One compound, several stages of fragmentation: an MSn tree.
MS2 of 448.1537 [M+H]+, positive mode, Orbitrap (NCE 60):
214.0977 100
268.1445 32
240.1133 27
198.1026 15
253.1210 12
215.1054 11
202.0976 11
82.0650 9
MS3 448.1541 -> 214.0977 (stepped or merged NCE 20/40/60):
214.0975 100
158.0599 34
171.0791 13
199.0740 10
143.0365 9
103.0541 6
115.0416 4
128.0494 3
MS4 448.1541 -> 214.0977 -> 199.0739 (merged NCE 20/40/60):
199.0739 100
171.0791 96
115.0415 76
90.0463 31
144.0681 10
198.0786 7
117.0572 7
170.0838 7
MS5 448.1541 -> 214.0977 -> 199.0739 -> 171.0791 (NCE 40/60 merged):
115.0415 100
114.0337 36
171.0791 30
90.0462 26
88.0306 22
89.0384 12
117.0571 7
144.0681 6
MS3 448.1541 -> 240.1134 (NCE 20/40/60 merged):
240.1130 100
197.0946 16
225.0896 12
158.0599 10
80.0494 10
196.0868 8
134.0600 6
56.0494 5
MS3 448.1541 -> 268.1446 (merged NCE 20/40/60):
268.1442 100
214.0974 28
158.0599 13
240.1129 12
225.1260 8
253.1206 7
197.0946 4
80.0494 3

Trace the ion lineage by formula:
C24H23ClN5O2+ -(C12H11ClN2O)-> C12H12N3O+ -(CH3)-> C11H9N3O+ -(CO)-> C10H9N3+
C24H23ClN5O2+ -(C10H9ClN2O)-> C14H14N3O+
C24H23ClN5O2+ -(C8H5ClN2O)-> C16H18N3O+
Formula: C24H22ClN5O2. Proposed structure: COc1ccc(-c2cc(N3CCC(C(=O)Nc4cc(Cl)ccc4C#N)CC3)ncn2)cc1.
